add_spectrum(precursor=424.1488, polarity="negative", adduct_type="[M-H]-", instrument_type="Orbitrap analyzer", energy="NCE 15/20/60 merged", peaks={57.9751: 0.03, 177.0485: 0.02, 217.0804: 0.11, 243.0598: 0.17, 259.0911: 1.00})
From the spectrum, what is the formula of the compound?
C23H24FN3O2S
Key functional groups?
amide, ketone, nitrile, thioether, benzene ring, pyridine, aryl fluoride
Resolved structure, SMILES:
O=C1CC(C)(C)Cc2nc(SCCC(=O)Nc3ccc(F)cc3)c(C#N)c(CC)c21
